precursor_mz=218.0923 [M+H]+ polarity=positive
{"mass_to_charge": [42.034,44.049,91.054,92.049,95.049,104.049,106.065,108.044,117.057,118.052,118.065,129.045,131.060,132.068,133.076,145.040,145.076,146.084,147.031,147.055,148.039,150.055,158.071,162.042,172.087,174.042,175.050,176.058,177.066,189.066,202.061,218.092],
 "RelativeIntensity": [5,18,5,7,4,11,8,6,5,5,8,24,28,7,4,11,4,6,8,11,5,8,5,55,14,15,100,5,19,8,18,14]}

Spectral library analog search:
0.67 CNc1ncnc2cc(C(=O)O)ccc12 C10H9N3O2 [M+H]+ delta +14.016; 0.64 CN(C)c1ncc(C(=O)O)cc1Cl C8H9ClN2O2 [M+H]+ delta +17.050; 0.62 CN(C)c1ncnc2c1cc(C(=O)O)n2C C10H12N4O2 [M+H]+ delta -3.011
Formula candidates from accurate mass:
C11H11N3O2 (-0.5 ppm), C8H15ClF3N (+2.4 ppm), C6H12ClN7 (+3.5 ppm), C6H14F3N3S (-4.7 ppm)
Elemental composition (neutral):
C11H11N3O2
PRECURSOR_FORMULA:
C11H12N3O2+
Q: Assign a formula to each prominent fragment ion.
202.061 C10H8N3O2+; 175.050 C9H7N2O2+; 131.060 C8H7N2+; 129.045 C8H5N2+; 44.049 C2H6N+
Top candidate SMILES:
CN(C)c1ncnc2cc(C(=O)O)ccc12
MS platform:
Orbitrap ID-X
Energy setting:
NCE 60
